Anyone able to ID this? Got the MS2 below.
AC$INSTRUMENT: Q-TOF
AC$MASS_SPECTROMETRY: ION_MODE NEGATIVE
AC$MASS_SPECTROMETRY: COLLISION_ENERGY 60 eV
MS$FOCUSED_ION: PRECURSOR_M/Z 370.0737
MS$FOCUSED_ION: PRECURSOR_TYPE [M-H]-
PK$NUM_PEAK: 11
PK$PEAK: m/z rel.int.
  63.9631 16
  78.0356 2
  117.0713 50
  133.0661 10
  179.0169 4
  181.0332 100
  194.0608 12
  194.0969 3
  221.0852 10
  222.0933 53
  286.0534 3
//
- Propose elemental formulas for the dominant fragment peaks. 181.0332 C9H9O2S-; 179.0169 C9H7O2S-; 117.0713 C9H9-; 63.9631 O2S-
- MolecularFormula: C17H16F3NO3S
- how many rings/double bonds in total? 9
- Enter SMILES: O=S(=O)(Nc1ccccc1OCC(F)(F)F)c1ccc2c(c1)CCC2
